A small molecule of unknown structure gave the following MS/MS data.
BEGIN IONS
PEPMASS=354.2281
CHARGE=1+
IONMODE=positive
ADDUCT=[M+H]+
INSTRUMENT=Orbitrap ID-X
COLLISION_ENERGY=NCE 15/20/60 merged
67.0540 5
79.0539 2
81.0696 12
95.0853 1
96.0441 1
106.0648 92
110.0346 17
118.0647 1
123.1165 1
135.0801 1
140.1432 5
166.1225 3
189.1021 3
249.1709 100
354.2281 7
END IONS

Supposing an [M+H]+ ion, M works out to 354.2281 - 1.0073 = 353.2208 Da.
Within 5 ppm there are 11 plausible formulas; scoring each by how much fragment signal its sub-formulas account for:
C19H31NO5 +1.7 ppm, 51%
C20H27N5O -2.1 ppm, 100%
C12H29ClFN9 -2.9 ppm, 52%
The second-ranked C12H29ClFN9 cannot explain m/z 166.1225, whereas C20H27N5O assigns it as C10H16NO+.
Assigned: C20H27N5O; ppm error -2.1; rings + double bonds 10.
Key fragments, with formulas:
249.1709 C13H21N4O+, loss of C7H7N
166.1225 C10H16NO+, loss of C10H12N4
140.1432 C9H18N+, loss of C11H10N4O
110.0346 C4H4N3O+, loss of C16H24N2
106.0648 C7H8N+, loss of C13H20N4O
81.0696 C6H9+, loss of C14H19N5O
67.0540 C5H7+, loss of C15H21N5O
This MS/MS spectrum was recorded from CC1CCN(C(=O)Nc2ccn(CCc3ccncc3)n2)CC12CCC2, which has the formula C20H27N5O.
